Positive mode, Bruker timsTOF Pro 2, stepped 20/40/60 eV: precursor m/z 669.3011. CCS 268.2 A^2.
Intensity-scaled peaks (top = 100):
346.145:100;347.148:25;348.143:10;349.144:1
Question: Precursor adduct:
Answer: [2M+Na]+
Question: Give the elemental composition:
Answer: C17H25NO3S
Question: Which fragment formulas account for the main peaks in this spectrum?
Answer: 346.145 C17H25NNaO3S+
